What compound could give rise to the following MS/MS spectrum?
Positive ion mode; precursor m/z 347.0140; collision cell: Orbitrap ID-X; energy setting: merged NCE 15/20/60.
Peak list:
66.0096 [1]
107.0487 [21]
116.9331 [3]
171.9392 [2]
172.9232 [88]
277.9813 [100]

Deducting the [M+H]+ adduct from the precursor gives 347.0140 - 1.0073 = 346.0067 Da.
Allowing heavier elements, C14H11BrN4O2 fits at +0.5 ppm (RDBE 11).
Diagnostic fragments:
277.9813 C12H9BrNO2+, loss of C2H3N3
172.9232 C5H2BrO2+, loss of C9H10N4
116.9331 C3H2Br+, loss of C11H10N4O2
Fragment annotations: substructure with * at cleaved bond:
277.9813 *Cc1ccc(NC(=O)c2ccc(Br)o2)cc1
172.9232 *C(=O)c1ccc(Br)o1
Pretty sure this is O=C(Nc1ccc(Cn2cncn2)cc1)c1ccc(Br)o1 - formula checks out as C14H11BrN4O2.
